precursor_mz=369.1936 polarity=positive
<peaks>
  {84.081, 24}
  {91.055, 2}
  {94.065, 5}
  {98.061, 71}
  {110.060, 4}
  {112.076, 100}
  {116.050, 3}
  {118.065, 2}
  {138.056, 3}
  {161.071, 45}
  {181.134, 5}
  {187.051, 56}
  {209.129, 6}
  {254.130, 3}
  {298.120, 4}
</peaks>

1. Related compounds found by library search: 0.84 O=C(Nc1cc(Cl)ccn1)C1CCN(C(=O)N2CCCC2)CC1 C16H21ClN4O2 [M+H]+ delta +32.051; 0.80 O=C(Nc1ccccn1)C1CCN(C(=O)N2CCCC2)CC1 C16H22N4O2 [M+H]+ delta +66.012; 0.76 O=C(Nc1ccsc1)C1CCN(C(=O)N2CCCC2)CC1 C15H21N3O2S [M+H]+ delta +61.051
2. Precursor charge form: [M+H]+
3. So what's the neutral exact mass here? 368.1848
4. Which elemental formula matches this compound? C20H24N4O3
5. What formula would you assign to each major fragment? 187.051 C10H7N2O2+; 112.076 C6H10NO+; 98.061 C5H8NO+
6. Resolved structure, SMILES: O=C(Nc1nc(-c2ccccc2)co1)C1CCN(C(=O)N2CCCC2)CC1
7. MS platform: Bruker timsTOF Pro 2
8. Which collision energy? 40 eV
